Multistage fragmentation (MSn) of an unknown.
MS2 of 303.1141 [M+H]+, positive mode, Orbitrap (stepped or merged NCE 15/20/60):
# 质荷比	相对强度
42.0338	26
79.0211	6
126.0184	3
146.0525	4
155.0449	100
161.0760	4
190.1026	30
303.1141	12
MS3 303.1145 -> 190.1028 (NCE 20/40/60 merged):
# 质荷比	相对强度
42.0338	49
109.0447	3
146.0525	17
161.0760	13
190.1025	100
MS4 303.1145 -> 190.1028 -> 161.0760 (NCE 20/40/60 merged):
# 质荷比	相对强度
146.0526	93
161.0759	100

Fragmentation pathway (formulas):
C16H16FN2O3+ -(C4H3NO3)-> C12H13FN+ -(CH3N)-> C11H10F+
{"formula": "C16H15FN2O3", "smiles": "O=C(O)c1coc(CN2CC=C(c3ccc(F)cc3)CC2)n1"}
